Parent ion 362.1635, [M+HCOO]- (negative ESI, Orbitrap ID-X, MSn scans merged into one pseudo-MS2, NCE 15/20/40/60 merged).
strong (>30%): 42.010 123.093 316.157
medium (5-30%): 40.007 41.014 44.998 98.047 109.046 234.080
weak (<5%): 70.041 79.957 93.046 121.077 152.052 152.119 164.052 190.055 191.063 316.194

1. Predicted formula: C16H20FN5O
2. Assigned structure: O=C(Cc1ccc(F)cc1)NCc1nnnn1C1CCCCC1
